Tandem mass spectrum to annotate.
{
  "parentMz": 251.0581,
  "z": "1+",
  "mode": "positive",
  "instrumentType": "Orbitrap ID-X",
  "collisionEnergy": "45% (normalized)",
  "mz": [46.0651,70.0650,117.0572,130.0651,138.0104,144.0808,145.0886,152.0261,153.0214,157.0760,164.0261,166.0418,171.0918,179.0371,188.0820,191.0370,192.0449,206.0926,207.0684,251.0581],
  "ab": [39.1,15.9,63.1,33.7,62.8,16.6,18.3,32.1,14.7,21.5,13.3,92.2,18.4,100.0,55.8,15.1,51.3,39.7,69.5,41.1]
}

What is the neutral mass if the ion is [M+H]+? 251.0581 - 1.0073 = 250.0508 Da.
Of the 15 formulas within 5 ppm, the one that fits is C12H11ClN2O2 (-0.3 ppm, RDBE 8).
Proposed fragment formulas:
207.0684 C11H12ClN2+, loss of carbon dioxide (CO2)
192.0449 C10H9ClN2+, loss of C2H3O2
191.0370 C10H8ClN2+, loss of C2H4O2
179.0371 C9H8ClN2+, loss of C3H4O2
171.0918 C11H11N2+, loss of CHClO2
157.0760 C10H9N2+, loss of C2H3ClO2
Annotation: CCc1c(C(=O)O)cnn1-c1ccccc1Cl, C12H11ClN2O2
